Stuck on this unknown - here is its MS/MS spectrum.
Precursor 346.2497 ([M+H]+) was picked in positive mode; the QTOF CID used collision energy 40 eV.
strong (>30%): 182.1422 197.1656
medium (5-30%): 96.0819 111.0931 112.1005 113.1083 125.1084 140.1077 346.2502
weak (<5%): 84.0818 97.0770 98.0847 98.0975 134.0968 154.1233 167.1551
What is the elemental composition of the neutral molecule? C20H31N3O2. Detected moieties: amide, tertiary amine, benzene ring, piperazine. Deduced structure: CCc1cccc(NC(=O)CN2CCN(C3CCOCC3)CC2C)c1.
